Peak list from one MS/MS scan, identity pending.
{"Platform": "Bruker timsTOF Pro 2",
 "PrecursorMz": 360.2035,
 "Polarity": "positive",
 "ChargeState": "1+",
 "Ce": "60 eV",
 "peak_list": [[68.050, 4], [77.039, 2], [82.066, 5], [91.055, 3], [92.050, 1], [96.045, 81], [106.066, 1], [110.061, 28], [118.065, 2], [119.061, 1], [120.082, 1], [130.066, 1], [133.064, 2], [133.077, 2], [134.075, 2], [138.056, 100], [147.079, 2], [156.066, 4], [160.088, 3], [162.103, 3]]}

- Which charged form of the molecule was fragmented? [M+H]+
- Assigned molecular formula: C18H25N5O3
- What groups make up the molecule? amide, methoxy, pyrrolidine
- SMILES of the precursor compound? CCc1nc(C(=O)N2CC(c3nc(COC)n[nH]3)C(C3CC3)C2)c(C)o1
